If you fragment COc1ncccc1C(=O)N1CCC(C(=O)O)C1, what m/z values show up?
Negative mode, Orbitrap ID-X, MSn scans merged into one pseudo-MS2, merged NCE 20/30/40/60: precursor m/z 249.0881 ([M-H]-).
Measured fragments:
* 40.019; 2 C2H2N-
* 41.003; 6 C2HO-
* 41.998; 7 CNO-
* 66.035; 2 C4H4N-
* 78.035; 5 C5H4N-
* 94.030; 97 C5H4NO-
* 106.030; 3 C6H4NO-
* 108.045; 10 C6H6NO-
* 205.098; 82 C11H13N2O2-
* 217.061; 4 C11H9N2O3-
* 249.087; 100 C12H13N2O4-
